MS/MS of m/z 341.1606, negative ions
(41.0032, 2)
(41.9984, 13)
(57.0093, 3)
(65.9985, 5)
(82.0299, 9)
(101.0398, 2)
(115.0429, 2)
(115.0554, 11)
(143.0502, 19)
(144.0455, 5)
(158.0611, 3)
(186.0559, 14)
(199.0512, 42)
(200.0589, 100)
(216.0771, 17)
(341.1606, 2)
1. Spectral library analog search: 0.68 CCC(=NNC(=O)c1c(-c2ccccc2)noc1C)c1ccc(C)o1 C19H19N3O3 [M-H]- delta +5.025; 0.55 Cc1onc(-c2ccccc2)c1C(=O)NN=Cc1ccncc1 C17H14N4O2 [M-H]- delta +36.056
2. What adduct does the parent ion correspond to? [M-H]-
3. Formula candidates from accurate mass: C17H26O7 (+0.1 ppm), C16H21F3N4O (+3.3 ppm), C18H22N4O3 (-3.8 ppm); 27 CHNOPSFCl formulas within 5 ppm
4. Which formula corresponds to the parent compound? C18H22N4O3
5. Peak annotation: 200.0589 C11H8N2O2-; 199.0512 C11H7N2O2-; 143.0502 C10H7O-
6. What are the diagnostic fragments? 41.9984 = cyanate
7. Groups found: amide; urea; benzene ring
8. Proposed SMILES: Cc1onc(-c2ccccc2)c1C(=O)NNC(=O)NC1CCCCC1
9. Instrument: Orbitrap ID-X, MSn scans merged into one pseudo-MS2
10. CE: merged NCE 20/30/40/60
